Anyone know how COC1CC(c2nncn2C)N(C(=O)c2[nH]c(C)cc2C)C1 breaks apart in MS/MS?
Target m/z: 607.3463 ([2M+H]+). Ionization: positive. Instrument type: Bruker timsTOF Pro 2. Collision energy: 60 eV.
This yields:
84.0558 86 C3H6N3+
85.0529 3
100.0759 65 C5H10NO+
122.0608 100 C7H8NO+
183.1241 84 C8H15N4O+
Collision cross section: 233.2
